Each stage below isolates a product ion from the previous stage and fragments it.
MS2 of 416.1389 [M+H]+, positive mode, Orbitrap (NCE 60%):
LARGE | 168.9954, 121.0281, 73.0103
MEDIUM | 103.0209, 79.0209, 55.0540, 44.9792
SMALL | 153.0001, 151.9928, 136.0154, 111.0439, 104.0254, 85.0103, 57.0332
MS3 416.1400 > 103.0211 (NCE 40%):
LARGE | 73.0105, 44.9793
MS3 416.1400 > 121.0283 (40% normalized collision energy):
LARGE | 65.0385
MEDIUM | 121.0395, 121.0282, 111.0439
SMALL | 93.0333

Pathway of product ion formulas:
C19H22N5O4S+ -(C15H15N5O3)-> C4H7OS+
{"formula": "C19H21N5O4S", "smiles": "C1COCCN1c1n[nH]c(NC(=O)c2ccc(S(=O)(=O)CC3CC3)cc2)c1C#N"}
